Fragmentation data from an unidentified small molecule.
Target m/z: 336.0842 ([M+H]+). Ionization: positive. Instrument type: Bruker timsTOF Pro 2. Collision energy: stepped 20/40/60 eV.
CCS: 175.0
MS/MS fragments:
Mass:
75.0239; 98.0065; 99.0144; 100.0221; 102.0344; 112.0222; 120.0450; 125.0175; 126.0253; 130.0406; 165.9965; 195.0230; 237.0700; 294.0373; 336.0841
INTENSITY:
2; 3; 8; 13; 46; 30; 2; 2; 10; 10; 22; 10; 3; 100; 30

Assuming [M+H]+, what neutral mass results? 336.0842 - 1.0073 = 335.0769 Da.
Candidates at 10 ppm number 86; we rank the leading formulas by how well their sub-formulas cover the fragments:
C12H18FN3O3S2 -1.3 ppm, 100%
C15H17N3O2S2 +2.1 ppm, 100%
C13H22NO3PS2 -2.8 ppm, 100%
C11H13F3N5O2P +3.1 ppm, 100%
C12H16ClF2N5S -4.1 ppm, 100%
Tie-break: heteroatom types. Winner C15H17N3O2S2 (+2.1 ppm, RDBE 9); runner-up C12H18FN3O3S2 needs more element kinds.
Which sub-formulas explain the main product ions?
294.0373 C12H12N3O2S2+, loss of propene (C3H6)
195.0230 C8H7N2O2S+, loss of C7H11NS
165.9965 C7H4NO2S+, loss of C8H14N2S
126.0253 C5H6N2S+, loss of C10H12NO2S
112.0222 C5H6NS+, loss of C10H12N2O2S
102.0344 C7H4N+, loss of C8H14N2O2S2
100.0221 C4H6NS+, loss of C11H12N2O2S
Rough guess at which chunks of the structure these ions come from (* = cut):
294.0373 *N(CCc1nccs1)S(=O)(=O)c1ccc(C#N)cc1
195.0230 *CN(*)S(=O)(=O)c1ccc(C#N)cc1
165.9965 *S(=O)(=O)c1ccc(C#N)cc1
126.0253 *N(*)CCc1nccs1
Solution: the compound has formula C15H17N3O2S2 and SMILES CC(C)N(CCc1nccs1)S(=O)(=O)c1ccc(C#N)cc1.
